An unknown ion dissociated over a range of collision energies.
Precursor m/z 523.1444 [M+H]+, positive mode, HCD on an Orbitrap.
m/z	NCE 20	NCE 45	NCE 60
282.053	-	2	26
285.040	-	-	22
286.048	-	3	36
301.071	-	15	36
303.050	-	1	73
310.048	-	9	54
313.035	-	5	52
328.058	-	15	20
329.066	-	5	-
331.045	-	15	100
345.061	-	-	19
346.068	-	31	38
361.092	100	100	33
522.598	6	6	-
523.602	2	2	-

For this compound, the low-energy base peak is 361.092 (C18H17O8+) and the high-energy base peak is 331.045 (C16H11O8+).
What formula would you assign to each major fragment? 361.092 C18H17O8+; 346.068 C17H14O8+; 345.061 C17H13O8+; 331.045 C16H11O8+; 328.058 C17H12O7+; 313.035 C16H9O7+; 310.048 C17H10O6+; 303.050 C15H11O7+. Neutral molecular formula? C24H26O13. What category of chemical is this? Phenylpropanoids and polyketides > Isoflavonoids > Isoflavonoid O-glycosides. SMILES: COc1cc(OC)c(-c2coc3cc(OC4OC(CO)C(O)C(O)C4O)c(OC)c(O)c3c2=O)cc1O.
